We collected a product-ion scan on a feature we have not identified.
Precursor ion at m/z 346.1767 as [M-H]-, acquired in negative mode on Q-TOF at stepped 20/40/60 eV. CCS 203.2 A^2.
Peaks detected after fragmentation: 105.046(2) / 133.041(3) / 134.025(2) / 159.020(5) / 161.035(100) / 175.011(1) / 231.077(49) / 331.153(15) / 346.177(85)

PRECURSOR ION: C18H24N3O4-
FRAGMENTS: 331.153 C17H21N3O4-; 231.077 C12H11N2O3-; 161.035 C8H5N2O2-; 159.020 C8H3N2O2-
NEUTRAL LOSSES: CH3 (a methyl radical) to 331.153
FORMULA: C18H25N3O4
RDBE: 8
GROUPS: amide; lactam; tertiary amine; benzene ring; morpholine
SMILES: CN1C(=O)C(C)(C)COc2ccc(NC(=O)CN3CCOCC3)cc21
NAME: 2-(morpholin-4-yl)-N-(3,3,5-trimethyl-4-oxo-2,3,4,5-tetrahydro-1,5-benzoxazepin-7-yl)acetamide
